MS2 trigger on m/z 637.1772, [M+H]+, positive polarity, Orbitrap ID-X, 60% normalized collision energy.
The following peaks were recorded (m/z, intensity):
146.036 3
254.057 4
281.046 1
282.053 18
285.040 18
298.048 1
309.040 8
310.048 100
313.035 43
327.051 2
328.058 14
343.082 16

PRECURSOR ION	C29H33O16+
FRAGMENTS	343.082 C18H15O7+, 313.035 C16H9O7+, 310.048 C17H10O6+, 285.040 C15H9O6+, 282.053 C16H10O5+
FORMULA	C29H32O16
CLASS	Isoflavonoid O-glycosides
SMILES	COc1c(OC2OC(COC3OCC(O)(CO)C3O)C(O)C(O)C2O)cc2occ(-c3ccc4c(c3)OCO4)c(=O)c2c1OC
